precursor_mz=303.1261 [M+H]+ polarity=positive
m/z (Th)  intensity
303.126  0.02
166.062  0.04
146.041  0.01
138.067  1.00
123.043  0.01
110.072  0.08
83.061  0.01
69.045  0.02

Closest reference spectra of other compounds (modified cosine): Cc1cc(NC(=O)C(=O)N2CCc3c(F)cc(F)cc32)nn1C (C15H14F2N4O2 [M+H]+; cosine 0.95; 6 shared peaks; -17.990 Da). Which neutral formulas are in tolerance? C12H24F2O2S2 (+0.8 ppm), C15H15FN4O2 (+3.0 ppm), C18H14N4O (+6.8 ppm), C13H23N2O2PS (-9.8 ppm); 43 CHNOPSFCl formulas within 10 ppm. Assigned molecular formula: C15H15FN4O2. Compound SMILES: C(=O)(C(=O)Nc1cc(C)n(C)n1)N1CCc2cccc(F)c21. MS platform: Bruker timsTOF Pro 2. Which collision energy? stepped 20/40/60 eV. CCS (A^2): 171.9.
